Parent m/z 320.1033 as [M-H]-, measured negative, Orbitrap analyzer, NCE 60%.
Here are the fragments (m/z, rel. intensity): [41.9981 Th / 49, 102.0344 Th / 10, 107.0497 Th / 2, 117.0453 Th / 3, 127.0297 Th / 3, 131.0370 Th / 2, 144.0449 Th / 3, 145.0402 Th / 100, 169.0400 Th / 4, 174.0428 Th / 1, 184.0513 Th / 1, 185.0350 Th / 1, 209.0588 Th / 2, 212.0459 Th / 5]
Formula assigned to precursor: C18H14N3O3-. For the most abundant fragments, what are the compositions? 212.0459 C11H6N3O2-, 145.0402 C8H5N2O-, 41.9981 CNO-. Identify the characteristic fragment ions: 41.9981 = cyanate. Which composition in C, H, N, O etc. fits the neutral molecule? C18H15N3O3. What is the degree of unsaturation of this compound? 13. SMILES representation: O=C(NC1COc2ccccc2C1)c1n[nH]c(=O)c2ccccc12.
